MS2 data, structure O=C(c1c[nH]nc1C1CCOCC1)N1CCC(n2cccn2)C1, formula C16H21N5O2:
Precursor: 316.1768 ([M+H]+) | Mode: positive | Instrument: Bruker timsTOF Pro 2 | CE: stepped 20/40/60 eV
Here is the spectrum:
Tall (above 30% of base peak): 133.0766 138.1032 179.0822
Medium (5-30%): 70.0653 79.0545 106.0654 107.0624 118.0529 151.0878 161.0722 316.1778
Short (below 5%): 80.0497
CCS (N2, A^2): 169.2
